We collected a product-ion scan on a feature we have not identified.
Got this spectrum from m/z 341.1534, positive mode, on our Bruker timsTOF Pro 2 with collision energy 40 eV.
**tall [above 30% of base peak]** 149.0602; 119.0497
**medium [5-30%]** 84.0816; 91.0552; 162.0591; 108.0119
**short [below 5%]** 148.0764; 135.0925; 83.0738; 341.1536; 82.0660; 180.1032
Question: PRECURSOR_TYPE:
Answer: [M+H]+
Question: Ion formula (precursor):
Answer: C16H25N2O4S+
Question: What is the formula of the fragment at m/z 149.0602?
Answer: C9H9O2+
Question: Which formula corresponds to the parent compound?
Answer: C16H24N2O4S
Question: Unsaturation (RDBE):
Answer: 6
Question: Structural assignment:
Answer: COC(=O)c1ccccc1CN(C)C1CCN(S(C)(=O)=O)CC1
Question: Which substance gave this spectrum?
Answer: methyl 2-{[(1-methanesulfonylpiperidin-4-yl)(methyl)amino]methyl}benzoate
